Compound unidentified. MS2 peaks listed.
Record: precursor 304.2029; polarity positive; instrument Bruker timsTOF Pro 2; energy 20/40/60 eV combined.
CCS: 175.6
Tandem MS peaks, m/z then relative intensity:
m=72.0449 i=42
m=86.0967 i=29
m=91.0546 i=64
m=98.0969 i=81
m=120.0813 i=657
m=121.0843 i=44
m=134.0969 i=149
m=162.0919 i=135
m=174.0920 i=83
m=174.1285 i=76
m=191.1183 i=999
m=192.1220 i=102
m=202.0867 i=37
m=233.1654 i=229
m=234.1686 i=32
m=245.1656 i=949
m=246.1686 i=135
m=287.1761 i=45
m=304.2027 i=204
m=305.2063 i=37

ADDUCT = [M+H]+
NEUTRAL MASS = 303.1947
FRAGMENTS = 245.1656 C15H21N2O+, 191.1183 C11H15N2O+, 120.0813 C8H10N+
FORMULA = C17H25N3O2
SMILES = Cc1cccc(N(CCC(N)=O)CC(=O)N(C)CC2CC2)c1
NAME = 3-({[(cyclopropylmethyl)(methyl)carbamoyl]methyl}(3-methylphenyl)amino)propanamide
